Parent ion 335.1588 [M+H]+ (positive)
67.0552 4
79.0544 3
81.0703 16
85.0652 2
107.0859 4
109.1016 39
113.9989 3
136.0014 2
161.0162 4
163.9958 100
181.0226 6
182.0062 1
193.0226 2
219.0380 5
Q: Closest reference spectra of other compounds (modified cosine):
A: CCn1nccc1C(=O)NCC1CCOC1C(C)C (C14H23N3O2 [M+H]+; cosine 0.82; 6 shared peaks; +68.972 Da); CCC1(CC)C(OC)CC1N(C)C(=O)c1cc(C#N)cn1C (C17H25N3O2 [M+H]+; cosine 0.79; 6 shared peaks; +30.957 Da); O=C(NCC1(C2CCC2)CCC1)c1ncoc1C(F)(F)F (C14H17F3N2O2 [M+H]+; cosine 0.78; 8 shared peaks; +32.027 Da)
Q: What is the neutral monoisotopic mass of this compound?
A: 334.1504
Q: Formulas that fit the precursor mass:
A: C15H21F3N2O3 (+3.3 ppm), C11H20F2N8S (+4.6 ppm), C14H23FN2O6 (-7.5 ppm), C10H19F5N6O (-7.6 ppm); 50 CHNOPSFCl formulas within 10 ppm
Q: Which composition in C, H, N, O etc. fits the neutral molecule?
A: C15H21F3N2O3
Q: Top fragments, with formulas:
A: 219.0380 C8H6F3N2O2+; 181.0226 C5H4F3N2O2+; 163.9958 C5HF3NO2+; 161.0162 C5H3F2N2O2+; 109.1016 C8H13+; 107.0859 C8H11+; 81.0703 C6H9+; 67.0552 C5H7+
Q: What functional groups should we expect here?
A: amide, trifluoromethyl
Q: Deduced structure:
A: CCOC1CC(NC(=O)c2ncoc2C(F)(F)F)C1(CC)CC
Q: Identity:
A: N-(3-ethoxy-2,2-diethylcyclobutyl)-5-(trifluoromethyl)-1,3-oxazole-4-carboxamide
Q: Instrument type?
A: Bruker timsTOF Pro 2
Q: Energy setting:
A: 40 eV
Q: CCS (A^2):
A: 170.0
